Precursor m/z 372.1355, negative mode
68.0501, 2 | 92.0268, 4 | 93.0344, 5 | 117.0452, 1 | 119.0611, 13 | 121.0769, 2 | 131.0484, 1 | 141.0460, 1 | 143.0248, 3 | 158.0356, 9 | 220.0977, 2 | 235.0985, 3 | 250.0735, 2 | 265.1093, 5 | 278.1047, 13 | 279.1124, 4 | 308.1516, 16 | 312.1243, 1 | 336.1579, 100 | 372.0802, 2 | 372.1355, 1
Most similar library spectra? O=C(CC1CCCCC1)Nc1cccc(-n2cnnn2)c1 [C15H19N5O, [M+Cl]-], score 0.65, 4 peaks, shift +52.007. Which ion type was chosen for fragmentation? [M+Cl]-. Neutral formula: C17H19N7O. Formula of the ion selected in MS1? C17H19ClN7O-. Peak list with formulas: 336.1579 C17H18N7O-, 119.0611 C7H7N2-. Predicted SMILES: CCn1nnnc1-c1cccc(NC(=O)c2cnc3n2CCCC3)c1. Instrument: Orbitrap ID-X, MSn scans merged into one pseudo-MS2. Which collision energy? merged NCE 15/20/40/60.
